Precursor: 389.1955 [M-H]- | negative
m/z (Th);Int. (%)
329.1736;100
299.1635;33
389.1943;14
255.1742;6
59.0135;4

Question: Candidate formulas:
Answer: C14H33F2N4O2PS (-0.5 ppm), C18H31F5OS (+3.1 ppm), C14H31FN2O9 (+3.6 ppm), C22H30O6 (-3.7 ppm), C14H32ClFN4O5 (-4.5 ppm); 37 CHNOPSFCl formulas within 5 ppm
Question: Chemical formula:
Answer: C22H30O6
Question: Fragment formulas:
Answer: 329.1736 C20H25O4-; 299.1635 C19H23O3-; 255.1742 C18H23O-
Question: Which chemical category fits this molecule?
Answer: Prenol lipids / Diterpenoids
Question: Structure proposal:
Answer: CC(=O)OC1C=C(C(=O)O)C2(CO)CCC(C)C(C)(CCc3ccoc3)C2C1
Question: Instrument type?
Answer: Orbitrap ID-X
Question: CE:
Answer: merged NCE 15/20/60
